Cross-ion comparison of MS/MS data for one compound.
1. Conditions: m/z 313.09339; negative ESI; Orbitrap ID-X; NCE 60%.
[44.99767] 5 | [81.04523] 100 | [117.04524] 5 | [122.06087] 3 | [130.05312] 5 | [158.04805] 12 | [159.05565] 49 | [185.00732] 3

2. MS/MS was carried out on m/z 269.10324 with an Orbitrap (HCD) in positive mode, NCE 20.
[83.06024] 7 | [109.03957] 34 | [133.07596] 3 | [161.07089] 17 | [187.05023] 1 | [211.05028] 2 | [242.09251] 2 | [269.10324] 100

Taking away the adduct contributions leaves 268.0952 from 313.09339 as [M+HCOO]-; 268.0960 from 269.10324 as [M+H]+.
1. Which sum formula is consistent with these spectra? C14H12N4O2
2. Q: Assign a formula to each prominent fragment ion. from the [M+H]+ precursor, 161.07089 C9H9N2O+, 109.03957 C5H5N2O+, 83.06024 C4H7N2+
3. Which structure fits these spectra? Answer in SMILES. Cc1[nH]ncc1C(=O)Nc1cccc(-c2cnco2)c1
